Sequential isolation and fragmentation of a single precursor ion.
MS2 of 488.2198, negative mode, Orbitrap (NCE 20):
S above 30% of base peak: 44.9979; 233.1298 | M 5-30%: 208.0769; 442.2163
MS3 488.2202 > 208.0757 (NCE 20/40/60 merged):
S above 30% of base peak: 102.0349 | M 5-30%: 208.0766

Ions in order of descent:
C28H30N3O5- -(C14H20N2O4)-> C14H10NO-
What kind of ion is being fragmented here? [M+HCOO]-
State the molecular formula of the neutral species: C27H29N3O3
Compound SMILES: CCOc1ccc(N2CC(CNC(=O)NC(c3ccccc3)c3ccccc3)CC2=O)cc1
